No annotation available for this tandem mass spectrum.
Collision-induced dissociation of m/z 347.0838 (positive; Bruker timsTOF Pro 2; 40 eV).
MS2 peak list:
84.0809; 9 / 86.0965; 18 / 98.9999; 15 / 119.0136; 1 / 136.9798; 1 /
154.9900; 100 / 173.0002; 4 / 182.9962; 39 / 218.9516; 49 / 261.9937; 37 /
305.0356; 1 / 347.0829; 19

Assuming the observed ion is [M+H]+, M is 347.0838 - 1.0073 = 346.0765 Da.
formula_candidates=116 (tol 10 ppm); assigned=C14H19ClN2O4S; error=+3.2 ppm; rdbe=6
Reading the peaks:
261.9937 C9H9ClNO4S+, loss of C5H11N
218.9516 C7H4ClO4S+, loss of C7H16N2
154.9900 C7H4ClO2+, loss of C7H16N2O2S
86.0965 C5H12N+, loss of C9H8ClNO4S
84.0809 C5H10N+, loss of C9H10ClNO4S
Cleaved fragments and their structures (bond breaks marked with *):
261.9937 *CNS(=O)(=O)c1ccc(C(=O)OC)c(Cl)c1
218.9516 *OC(=O)c1ccc(S(*)(=O)=O)cc1Cl
154.9900 *OC(=O)c1ccc(*)cc1Cl
86.0965 *CN1CCCC1
Answer: C14H19ClN2O4S, COC(=O)c1ccc(S(=O)(=O)NCCN2CCCC2)cc1Cl
